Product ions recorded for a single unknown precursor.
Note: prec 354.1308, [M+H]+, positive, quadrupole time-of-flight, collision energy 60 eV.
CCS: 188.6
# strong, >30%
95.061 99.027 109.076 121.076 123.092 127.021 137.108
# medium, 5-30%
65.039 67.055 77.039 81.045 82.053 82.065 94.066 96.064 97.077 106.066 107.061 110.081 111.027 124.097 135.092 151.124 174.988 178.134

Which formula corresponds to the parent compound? C16H23N3O2S2
SMILES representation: c1(S(=O)(=O)N2CCC(c3ccnn3CC)CC2)cc(C)c(C)s1
Which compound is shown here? 1-[(4,5-dimethylthiophen-2-yl)sulfonyl]-4-(1-ethyl-1H-pyrazol-5-yl)piperidine
